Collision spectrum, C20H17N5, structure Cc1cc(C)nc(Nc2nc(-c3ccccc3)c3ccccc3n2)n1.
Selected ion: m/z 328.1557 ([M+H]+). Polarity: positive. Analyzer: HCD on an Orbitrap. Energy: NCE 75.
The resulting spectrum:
high, >30%: 95.0490, 105.0446 [C6H5N2+], 205.0763 [C14H9N2+], 223.0869
mid, 5-30%: 42.0338, 51.0228, 53.0385, 66.0337, 67.0289, 77.0383 [C6H5+], 80.0493, 82.0650, 107.0603 [C6H7N2+], 125.0708, 222.1029 [C14H12N3+], 246.1029, 247.0982, 270.1031, 284.1190, 328.1562 [C20H18N5+]
